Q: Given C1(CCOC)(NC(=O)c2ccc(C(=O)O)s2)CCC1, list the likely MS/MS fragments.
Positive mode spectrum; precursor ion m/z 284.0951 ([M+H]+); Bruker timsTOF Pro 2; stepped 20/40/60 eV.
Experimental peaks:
252.0694 100 C12H14NO3S+
154.9810 69 C6H3O3S+
172.0070 36 C6H6NO3S+
224.0381 18 C10H10NO3S+
81.0706 17 C6H9+
110.9907 16 C5H3OS+
79.0549 10 C6H7+
Collision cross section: 164.1
